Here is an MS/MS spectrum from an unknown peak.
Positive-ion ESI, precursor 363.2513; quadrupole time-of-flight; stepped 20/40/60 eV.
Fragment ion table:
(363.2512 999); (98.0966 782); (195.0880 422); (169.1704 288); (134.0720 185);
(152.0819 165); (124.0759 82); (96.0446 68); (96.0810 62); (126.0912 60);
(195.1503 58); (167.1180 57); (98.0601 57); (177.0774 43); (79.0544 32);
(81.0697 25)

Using [M+H]+, the arithmetic 363.2513 - 1.0073 gives 362.2440 Da for M.
Mass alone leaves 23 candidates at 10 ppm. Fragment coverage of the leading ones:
C15H31FN6O3 -0.4 ppm, 74%
C18H30N6O2 +2.8 ppm, 100%
C13H31ClN10 +5.1 ppm, 90%
m/z 195.1503 -> C11H19N2O+ (from C18H30N6O2); no match within C13H31ClN10.
In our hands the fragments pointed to C18H30N6O2: +2.8 ppm, RDBE 7.
Assigned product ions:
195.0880 C8H11N4O2+, loss of C10H20N2
169.1704 C10H21N2+, loss of C8H10N4O2
152.0819 C7H10N3O+, loss of C11H21N3O
134.0720 C7H8N3+, loss of C11H23N3O2
126.0912 C7H12NO+, loss of C11H19N5O
124.0759 C7H10NO+, loss of C11H21N5O
98.0966 C6H12N+, loss of C12H19N5O2
96.0810 C6H10N+, loss of C12H21N5O2
96.0446 C5H6NO+, loss of C13H25N5O
Assign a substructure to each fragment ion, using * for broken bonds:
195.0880 *C(=O)NCc1nnc(C2CCCO2)[nH]1
169.1704 *N1CCCC(N2CCCC2)CC1
152.0819 *Cc1nnc(C2CCCO2)[nH]1
126.0912 *C(=O)N1CCCC(*)CC1
These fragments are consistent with N-{[5-(oxolan-2-yl)-4H-1,2,4-triazol-3-yl]methyl}-4-(pyrrolidin-1-yl)azepane-1-carboxamide, C18H30N6O2 (O=C(NCc1nnc(C2CCCO2)[nH]1)N1CCCC(N2CCCC2)CC1).
